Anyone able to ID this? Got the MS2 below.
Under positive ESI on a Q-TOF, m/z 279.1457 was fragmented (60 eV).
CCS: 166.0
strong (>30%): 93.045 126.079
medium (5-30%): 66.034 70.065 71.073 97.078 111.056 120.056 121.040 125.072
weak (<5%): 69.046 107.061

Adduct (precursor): [M+H]+. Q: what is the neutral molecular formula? C13H18N4O3. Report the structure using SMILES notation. COCCN1CCN(C(=O)c2cnc(C)cn2)CC1=O.
